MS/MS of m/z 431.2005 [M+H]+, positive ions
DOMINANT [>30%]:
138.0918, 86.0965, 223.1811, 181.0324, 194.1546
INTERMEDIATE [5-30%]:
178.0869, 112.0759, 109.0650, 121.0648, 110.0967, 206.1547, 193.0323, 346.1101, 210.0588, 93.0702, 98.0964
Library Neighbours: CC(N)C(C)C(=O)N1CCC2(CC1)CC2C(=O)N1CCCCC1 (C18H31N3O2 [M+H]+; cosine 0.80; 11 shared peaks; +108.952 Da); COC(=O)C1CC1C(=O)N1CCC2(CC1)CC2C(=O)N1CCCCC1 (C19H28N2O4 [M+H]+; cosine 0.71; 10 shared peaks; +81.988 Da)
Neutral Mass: 430.1926
Formula: C23H30N2O4S
Rdbe: 10
Groups: amide, thioether, benzene ring, piperidine
Smiles: O=C(CSc1ccc2c(c1)OCCO2)N1CCC2(CC1)CC2C(=O)N1CCCCC1
Instrument: Bruker timsTOF Pro 2
Collision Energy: 40 eV
Ccs: 196.5
